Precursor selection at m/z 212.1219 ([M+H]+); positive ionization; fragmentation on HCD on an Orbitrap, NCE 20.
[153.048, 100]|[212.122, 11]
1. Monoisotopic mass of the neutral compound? 211.1143
2. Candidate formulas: C10H17N3S (+1.4 ppm), C9H19ClFNO (+3.3 ppm), C8H19FNO2P (+4.2 ppm); 4 CHNOPSFCl formulas within 5 ppm
3. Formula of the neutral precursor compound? C10H17N3S
4. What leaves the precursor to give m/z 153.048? C3H9N
5. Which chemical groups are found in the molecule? secondary amine; thiazole
6. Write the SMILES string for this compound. CCCNC1CCc2nc(N)sc2C1
